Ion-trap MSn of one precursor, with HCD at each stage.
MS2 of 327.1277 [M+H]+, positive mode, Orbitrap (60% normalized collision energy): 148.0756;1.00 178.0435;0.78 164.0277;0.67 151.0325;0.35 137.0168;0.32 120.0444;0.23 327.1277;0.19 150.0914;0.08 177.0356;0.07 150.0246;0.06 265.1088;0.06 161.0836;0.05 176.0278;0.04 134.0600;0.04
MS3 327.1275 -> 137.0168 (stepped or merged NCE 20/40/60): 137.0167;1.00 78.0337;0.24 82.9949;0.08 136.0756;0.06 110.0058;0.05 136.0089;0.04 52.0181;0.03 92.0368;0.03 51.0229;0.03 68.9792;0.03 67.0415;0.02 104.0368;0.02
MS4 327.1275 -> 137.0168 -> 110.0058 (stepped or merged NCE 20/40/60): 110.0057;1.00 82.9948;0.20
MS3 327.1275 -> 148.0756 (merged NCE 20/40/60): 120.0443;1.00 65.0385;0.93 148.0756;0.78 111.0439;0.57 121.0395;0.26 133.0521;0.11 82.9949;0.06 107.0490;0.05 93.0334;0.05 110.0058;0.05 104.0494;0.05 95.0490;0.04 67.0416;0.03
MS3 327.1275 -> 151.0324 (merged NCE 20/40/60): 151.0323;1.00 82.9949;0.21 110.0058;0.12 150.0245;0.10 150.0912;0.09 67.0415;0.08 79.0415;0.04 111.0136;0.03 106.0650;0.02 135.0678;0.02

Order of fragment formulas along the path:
C17H19N4OS+ -(C11H14N2O)-> C6H5N2S+ -(CHN)-> C5H4NS+
C17H19N4OS+ -(C8H9N3S)-> C9H10NO+
- Elemental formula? C17H18N4OS
- Deduced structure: COc1cccc(N2CCN(c3nc4cnccc4s3)CC2)c1
